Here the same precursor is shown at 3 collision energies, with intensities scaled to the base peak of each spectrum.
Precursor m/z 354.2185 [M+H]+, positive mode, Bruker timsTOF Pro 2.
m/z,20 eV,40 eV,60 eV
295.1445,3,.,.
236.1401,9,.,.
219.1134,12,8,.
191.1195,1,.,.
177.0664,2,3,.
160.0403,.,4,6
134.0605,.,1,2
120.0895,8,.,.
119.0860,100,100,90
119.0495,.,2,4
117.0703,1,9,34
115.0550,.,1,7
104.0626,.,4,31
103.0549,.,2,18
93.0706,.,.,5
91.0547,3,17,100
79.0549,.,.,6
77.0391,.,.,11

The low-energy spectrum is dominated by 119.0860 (C9H11+), the high-energy spectrum by 91.0547 (C7H7+).
{"formula": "C21H27N3O2", "smiles": "CCCNC(=O)c1cccc(CNC(=O)NCc2ccc(CC)cc2)c1", "name": "3-[({[(4-ethylphenyl)methyl]carbamoyl}amino)methyl]-N-propylbenzamide"}
